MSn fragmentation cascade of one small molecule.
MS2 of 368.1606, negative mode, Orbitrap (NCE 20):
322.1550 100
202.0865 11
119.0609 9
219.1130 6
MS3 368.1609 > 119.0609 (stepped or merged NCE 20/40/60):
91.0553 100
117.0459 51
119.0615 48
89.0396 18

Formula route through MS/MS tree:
C20H22N3O4- -(C13H15NO4)-> C7H7N2-
Selected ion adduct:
[M+HCOO]-
Candidate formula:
C19H21N3O2
Annotated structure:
CC(C)C(NC(=O)c1ccccc1)C(=O)NN=Cc1ccccc1
